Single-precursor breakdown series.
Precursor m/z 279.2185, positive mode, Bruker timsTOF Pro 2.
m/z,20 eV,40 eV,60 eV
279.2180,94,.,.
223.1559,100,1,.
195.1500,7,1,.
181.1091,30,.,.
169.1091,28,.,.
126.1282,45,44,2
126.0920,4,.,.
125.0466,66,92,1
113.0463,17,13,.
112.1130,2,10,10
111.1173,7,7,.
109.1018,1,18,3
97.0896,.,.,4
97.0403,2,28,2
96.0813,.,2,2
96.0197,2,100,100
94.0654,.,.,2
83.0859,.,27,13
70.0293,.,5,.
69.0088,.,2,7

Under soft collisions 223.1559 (C11H19N4O+) leads; under hard collisions 96.0197 (C3H2N3O+) leads.
ADDUCT: [M+H]+
FRAGMENTS: 223.1559 C11H19N4O+, 181.1091 C8H13N4O+, 169.1091 C7H13N4O+, 126.1282 C8H16N+, 125.0466 C4H5N4O+, 113.0463 C3H5N4O+, 109.1018 C8H13+, 96.0197 C3H2N3O+
FORMULA: C15H26N4O
SMILES: CC(C)(C)n1cc(C(=O)NCC2C(C)(C)C2(C)C)nn1
